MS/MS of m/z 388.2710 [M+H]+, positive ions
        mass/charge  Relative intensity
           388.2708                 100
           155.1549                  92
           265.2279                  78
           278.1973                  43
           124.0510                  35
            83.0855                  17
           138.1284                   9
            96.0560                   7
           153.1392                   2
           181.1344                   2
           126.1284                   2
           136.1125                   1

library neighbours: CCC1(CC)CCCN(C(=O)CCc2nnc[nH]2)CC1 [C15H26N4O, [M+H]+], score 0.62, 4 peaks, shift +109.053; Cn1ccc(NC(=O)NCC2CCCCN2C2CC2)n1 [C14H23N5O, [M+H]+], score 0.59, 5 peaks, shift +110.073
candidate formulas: C21H33N5O2 (+0.8 ppm), C16H33F4N5O (+4.1 ppm), C20H37NO6 (+4.2 ppm); 20 CHNOPSFCl formulas within 10 ppm
formula: C21H33N5O2
fragments: 278.1973 C14H24N5O+, 265.2279 C16H29N2O+, 155.1549 C9H19N2+, 124.0510 C5H6N3O+, 83.0855 C6H11+
smiles: Cc1n[nH]c(CC(=O)N2CCCC(C3CCN(C(=O)C4CCCCC4)C3)C2)n1
instrument: Bruker timsTOF Pro 2
collision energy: 20/40/60 eV combined
ccs: 196.0
